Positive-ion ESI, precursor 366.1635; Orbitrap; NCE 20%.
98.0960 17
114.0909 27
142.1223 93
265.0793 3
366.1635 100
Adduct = [M+H]+
Candidate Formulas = C21H23N3OS (+0.1 ppm), C11H24N7O5P (-3.9 ppm), C23H24ClNO (+4.3 ppm), C12H24ClN7O4 (-4.4 ppm); 39 CHNOPSFCl formulas within 5 ppm
Formula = C21H23N3OS
Fragments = 142.1223 C8H16NO+; 114.0909 C6H12NO+; 98.0960 C6H12N+
Groups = alcohol, tertiary amine, aniline nitrogen, nitrile, benzene ring, piperidine
Smiles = N#Cc1ccc2c(c1)N(CCCN1CCC(O)CC1)c1ccccc1S2
Name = periciazine
